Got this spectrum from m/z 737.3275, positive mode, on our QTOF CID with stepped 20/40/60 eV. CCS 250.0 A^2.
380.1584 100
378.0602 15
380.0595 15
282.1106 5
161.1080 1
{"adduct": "[2M+Na]+", "formula": "C19H23N3O4", "fragments": "380.1584 C19H23N3NaO4+, 282.1106 C15H17NNaO3+", "smiles": "Cc1noc(CC2(O)CCCN(C(=O)Cc3ccc4c(c3)CCO4)C2)n1"}
